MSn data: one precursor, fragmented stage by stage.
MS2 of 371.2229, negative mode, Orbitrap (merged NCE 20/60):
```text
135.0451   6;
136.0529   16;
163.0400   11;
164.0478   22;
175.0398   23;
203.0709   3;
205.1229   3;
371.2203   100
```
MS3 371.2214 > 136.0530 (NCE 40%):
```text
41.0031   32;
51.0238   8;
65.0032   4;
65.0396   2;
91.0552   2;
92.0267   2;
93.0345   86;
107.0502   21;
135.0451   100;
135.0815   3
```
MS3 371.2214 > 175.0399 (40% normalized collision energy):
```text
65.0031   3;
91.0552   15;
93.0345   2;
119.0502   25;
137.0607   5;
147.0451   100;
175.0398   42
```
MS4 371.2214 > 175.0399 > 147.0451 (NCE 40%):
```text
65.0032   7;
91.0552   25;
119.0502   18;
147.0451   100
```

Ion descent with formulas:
C23H31O4- -(C15H23O2)-> C8H8O2-
adduct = [M-H]-
formula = C23H32O4
class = Organooxygen compounds / Carbonyl compounds
smiles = CC(=CCc1c(O)cc(C)c(C=O)c1O)CCC1(C)C(C)CCC(=O)C1C
name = LL-Z1272.Episilon
